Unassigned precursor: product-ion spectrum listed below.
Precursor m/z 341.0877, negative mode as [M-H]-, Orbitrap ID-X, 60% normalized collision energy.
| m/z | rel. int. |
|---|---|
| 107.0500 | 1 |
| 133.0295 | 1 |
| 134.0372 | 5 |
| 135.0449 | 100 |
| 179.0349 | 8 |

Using [M-H]-, the arithmetic 341.0877 + 1.0073 gives 342.0950 Da for M.
With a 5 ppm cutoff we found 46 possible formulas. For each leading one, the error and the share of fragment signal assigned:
C15H18O9 -0.3 ppm, 100%
C16H22O4S2 -2.8 ppm, 100%
C16H14N4O5 -4.2 ppm, 100%
Rather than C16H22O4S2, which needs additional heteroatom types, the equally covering C15H18O9 is selected (-0.3 ppm, RDBE 7).
Interpretation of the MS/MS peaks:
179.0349 C9H7O4-, loss of an anhydrohexose (C6H10O5); caffeate
135.0449 C8H7O2-, loss of C7H10O7
134.0372 C8H6O2-, loss of C7H11O7
Chemical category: Organooxygen compounds / Carbohydrates and carbohydrate conjugates
It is Caffeic acid 3-glucoside, C15H18O9; SMILES string O=C(O)C=Cc1ccc(O)c(OC2OC(CO)C(O)C(O)C2O)c1.
